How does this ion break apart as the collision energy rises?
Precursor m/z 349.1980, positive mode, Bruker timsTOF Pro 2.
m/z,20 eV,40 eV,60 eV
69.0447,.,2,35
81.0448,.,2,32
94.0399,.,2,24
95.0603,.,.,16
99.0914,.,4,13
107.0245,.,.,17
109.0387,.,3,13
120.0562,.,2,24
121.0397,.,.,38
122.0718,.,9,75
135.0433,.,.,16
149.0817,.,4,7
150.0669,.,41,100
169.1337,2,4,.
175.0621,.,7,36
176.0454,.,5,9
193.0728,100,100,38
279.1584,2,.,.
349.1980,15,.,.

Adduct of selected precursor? [M+H]+. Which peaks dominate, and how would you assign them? 193.0728 C8H9N4O2+, 175.0621 C8H7N4O+, 109.0387 C5H5N2O+, 99.0914 C5H11N2+, 95.0603 C5H7N2+, 81.0448 C4H5N2+. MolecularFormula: C16H24N6O3. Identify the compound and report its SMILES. n1(C)c(=O)[nH]c(=O)c2c1nc(CN1CCN(C(=O)C(C)C)CC1)n2C.
